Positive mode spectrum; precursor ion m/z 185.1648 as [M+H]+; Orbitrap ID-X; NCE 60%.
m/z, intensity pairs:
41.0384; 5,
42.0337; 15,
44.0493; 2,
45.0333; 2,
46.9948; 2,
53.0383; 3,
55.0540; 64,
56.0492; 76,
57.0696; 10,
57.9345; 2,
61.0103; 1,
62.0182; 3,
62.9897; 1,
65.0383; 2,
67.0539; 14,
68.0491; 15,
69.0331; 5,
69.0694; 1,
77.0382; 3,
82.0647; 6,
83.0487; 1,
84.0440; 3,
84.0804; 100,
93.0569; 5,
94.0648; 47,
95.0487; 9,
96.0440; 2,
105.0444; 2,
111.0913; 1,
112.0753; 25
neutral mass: 184.1576
precursor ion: C10H21N2O+
formula: C10H20N2O
smiles: CCC(C)NC(=O)C1CCNCC1
name: N-(Sec-butyl)piperidine-4-carboxamide
